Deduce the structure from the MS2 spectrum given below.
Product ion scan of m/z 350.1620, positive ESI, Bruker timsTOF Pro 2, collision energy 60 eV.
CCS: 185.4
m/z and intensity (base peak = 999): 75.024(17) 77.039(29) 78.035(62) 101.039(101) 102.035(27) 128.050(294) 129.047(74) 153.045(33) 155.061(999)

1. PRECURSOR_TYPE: [M+H]+
2. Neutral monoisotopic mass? 349.1539
3. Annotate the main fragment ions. 155.061 C10H7N2+, 153.045 C10H5N2+, 129.047 C8H5N2+, 128.050 C9H6N+, 101.039 C8H5+
4. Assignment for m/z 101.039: C8H5+
5. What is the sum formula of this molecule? C19H19N5O2
6. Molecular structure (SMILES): Cc1nnc(C23COCC2CN(Cc2cn4ccccc4c2C#N)C3)o1
